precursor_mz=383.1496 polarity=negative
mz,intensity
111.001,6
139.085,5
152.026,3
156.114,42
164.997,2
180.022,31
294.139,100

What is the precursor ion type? [M+HCOO]-. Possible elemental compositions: C9H22F4N6OS (+0.6 ppm), C16H23ClN4O2 (+1.3 ppm), C15H31O2PS2 (+3.2 ppm); 53 CHNOPSFCl formulas within 10 ppm. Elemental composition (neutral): C16H23ClN4O2. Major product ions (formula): 294.139 C15H21ClN3O-; 180.022 C9H7ClNO-; 156.114 C7H14N3O-; 111.001 C6H4Cl-. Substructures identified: urea; benzene ring; piperidine; aryl chloride. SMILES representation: c1(C(C)NC(=O)N2CCCC(CNC(N)=O)C2)cccc(Cl)c1. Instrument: Bruker timsTOF Pro 2. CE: 40 eV. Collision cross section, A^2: 191.7.
